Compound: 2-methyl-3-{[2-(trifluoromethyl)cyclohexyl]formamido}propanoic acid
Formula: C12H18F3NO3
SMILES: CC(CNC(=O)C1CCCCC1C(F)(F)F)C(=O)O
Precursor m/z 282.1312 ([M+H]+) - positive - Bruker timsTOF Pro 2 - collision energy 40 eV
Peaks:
strong (>30%): 131.067 [C7H9F2+] 111.061 [C7H8F+]
medium (5-30%): 151.073 [C7H10F3+] 86.060 [C4H8NO+] 109.045 [C7H6F+] 91.055 [C7H7+]
weak (<5%): 123.042 [C5H6F3+] 67.054 [C5H7+]
Collision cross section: 155.3
